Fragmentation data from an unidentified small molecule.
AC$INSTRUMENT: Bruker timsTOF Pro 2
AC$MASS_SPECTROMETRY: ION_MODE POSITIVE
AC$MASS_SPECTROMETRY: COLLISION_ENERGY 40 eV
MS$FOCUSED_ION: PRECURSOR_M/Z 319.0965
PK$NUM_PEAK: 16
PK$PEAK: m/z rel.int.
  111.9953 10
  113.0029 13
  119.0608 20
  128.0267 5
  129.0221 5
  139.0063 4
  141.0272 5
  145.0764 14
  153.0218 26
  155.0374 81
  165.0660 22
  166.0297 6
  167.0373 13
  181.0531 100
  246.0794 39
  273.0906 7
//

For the [M+H]+ case the neutral comes to 319.0965 - 1.0073 = 318.0892 Da.
Accurate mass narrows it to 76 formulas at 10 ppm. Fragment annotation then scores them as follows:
C11H16FN4O4P -0.3 ppm, 96%
C10H12F2N6O4 +1.3 ppm, 95%
C15H15ClN4O2 +2.7 ppm, 99%
C14H15N4O3P +3.3 ppm, 99%
C13H11FN6O3 +4.9 ppm, 99%
Although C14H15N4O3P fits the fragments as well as C15H15ClN4O2 does, the formula is C15H15ClN4O2 (+2.7 ppm, RDBE 10).
Interpreting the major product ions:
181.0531 C9H10ClN2+, loss of C6H6N2O2
165.0660 C8H9N2O2+, loss of C7H7ClN2
155.0374 C7H8ClN2+, loss of C8H8N2O2
153.0218 C7H6ClN2+, loss of C8H10N2O2
119.0608 C7H7N2+, loss of C8H9ClN2O2
The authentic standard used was 6-[4-(3-chloropyridin-2-yl)piperazin-1-yl]pyridine-2-carboxylic acid, C15H15ClN4O2, SMILES O=C(O)c1cccc(N2CCN(c3ncccc3Cl)CC2)n1.
